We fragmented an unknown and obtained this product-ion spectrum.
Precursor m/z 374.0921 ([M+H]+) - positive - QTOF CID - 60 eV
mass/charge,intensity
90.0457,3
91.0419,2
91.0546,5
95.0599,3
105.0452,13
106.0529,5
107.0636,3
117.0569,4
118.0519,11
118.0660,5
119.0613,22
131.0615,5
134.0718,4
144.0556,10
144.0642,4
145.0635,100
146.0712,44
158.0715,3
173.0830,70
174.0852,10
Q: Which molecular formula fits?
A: C16H15N5O4S
Q: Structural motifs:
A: nitro, sulfonamide, benzene ring, pyridine, pyrazole
Q: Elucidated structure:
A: O=[N+]([O-])c1ccc(CS(=O)(=O)NCc2ccc(-n3cccn3)nc2)cc1
Q: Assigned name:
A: 1-(4-nitrophenyl)-N-{[6-(1H-pyrazol-1-yl)pyridin-3-yl]methyl}methanesulfonamide
